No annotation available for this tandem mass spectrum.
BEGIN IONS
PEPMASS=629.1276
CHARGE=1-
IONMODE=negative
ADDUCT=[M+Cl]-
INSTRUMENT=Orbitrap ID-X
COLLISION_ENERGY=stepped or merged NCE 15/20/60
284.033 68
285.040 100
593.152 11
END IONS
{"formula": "C27H30O15", "smiles": "CC1OC(OC2C(Oc3cc(O)c4c(=O)cc(-c5ccc(O)c(O)c5)oc4c3)OC(CO)C(O)C2O)C(O)C(O)C1O", "name": "Lonicerin", "reported_from": "Cynara cardunculus, Mentha x piperita, Lonicera japonica and others"}
